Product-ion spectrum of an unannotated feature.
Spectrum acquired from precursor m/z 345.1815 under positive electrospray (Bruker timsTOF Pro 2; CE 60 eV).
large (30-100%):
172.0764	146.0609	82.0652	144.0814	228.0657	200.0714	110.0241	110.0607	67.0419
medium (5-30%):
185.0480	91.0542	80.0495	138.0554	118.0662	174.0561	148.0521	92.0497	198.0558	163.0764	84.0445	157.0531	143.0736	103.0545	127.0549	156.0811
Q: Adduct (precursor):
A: [M+H]+
Q: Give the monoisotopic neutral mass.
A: 344.1736
Q: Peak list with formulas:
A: 228.0657 C13H10NO3+; 172.0764 C11H10NO+; 146.0609 C9H8NO+; 144.0814 C10H10N+; 82.0652 C5H8N+
Q: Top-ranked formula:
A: C19H24N2O4
Q: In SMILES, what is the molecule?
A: COC(=O)c1cc(NC(=O)C2(C(=O)NC3CC3)CCC2)cc(C)c1C
Q: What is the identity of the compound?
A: methyl 5-[1-(cyclopropylcarbamoyl)cyclobutaneamido]-2,3-dimethylbenzoate
